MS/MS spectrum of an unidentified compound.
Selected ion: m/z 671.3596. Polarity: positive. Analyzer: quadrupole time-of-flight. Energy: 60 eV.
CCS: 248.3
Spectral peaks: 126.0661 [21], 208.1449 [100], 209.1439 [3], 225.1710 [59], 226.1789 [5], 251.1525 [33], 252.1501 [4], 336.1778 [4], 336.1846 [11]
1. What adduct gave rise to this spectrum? [2M+H]+
2. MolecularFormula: C16H22FN5O2
3. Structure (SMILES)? Cn1nc(CC2CCCCC2NC(=O)c2cc(F)c[nH]2)n(C)c1=O
